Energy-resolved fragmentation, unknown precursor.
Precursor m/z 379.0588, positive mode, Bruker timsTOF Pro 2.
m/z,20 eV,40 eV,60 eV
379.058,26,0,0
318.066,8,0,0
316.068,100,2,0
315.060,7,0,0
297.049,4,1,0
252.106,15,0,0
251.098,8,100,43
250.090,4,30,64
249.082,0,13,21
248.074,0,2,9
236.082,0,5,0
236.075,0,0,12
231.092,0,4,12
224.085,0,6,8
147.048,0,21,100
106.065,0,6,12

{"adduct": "[M+H]+", "fragments": "316.068 C16H13FN2O2S+, 106.065 C7H8N+", "formula": "C17H15FN2O3S2", "smiles": "CS(=O)Cc1cccc(NS(=O)(=O)c2ccc(F)c3ncccc23)c1"}
